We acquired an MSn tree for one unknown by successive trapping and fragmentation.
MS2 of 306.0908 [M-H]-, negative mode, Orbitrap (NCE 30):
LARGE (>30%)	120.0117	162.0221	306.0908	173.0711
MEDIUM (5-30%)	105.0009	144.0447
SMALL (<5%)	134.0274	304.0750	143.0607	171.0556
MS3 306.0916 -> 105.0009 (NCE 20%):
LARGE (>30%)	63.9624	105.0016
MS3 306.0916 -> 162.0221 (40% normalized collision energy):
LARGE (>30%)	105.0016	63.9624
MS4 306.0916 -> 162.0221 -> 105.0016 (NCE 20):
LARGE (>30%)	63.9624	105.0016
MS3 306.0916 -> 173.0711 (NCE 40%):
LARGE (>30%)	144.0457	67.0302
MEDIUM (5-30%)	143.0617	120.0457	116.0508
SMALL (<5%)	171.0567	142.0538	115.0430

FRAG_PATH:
C14H16N3O3S- -(C11H11N3O)-> C3H5O2S-
C14H16N3O3S- -(C9H8N2)-> C5H8NO3S- -(C2H3NO)-> C3H5O2S-
C14H16N3O3S- -(C4H7NO2S)-> C10H9N2O-
{"formula": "C14H17N3O3S", "smiles": "O=S(=O)(NCC(O)c1ccc(-n2cccn2)cc1)C1CC1"}
